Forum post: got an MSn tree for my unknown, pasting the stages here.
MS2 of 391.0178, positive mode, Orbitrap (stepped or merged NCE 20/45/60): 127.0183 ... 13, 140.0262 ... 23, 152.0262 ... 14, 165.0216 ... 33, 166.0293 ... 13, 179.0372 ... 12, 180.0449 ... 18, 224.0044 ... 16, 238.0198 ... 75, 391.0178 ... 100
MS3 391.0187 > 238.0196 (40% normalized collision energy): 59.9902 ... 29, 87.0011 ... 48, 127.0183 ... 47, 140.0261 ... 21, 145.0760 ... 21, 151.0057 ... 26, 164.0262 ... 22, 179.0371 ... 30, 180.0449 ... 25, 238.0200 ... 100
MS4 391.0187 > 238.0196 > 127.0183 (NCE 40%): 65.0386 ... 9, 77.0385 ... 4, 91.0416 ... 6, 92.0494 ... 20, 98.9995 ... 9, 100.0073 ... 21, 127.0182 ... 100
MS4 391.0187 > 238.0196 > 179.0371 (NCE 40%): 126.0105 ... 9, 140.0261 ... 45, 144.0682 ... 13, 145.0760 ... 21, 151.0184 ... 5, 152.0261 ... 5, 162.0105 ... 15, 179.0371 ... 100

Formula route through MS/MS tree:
C17H13Cl2N4OS+ -(C7H4ClNO)-> C10H9ClN3S+ -(C4H3N2S)-> C6H6ClN+
C17H13Cl2N4OS+ -(C7H4ClNO)-> C10H9ClN3S+ -(CHNS)-> C9H8ClN2+
ADDUCT	[M+H]+
FORMULA	C17H12Cl2N4OS
SMILES	O=C1CN2NC(=S)N(c3ccc(Cl)cc3)C2=CN1c1ccc(Cl)cc1
NAME	1,7-bis(4-chlorophenyl)-2-thioxo-1,2,3,7-tetrahydro[1,2,4]triazolo[1,5-a]pyrazin-6(5H)-one
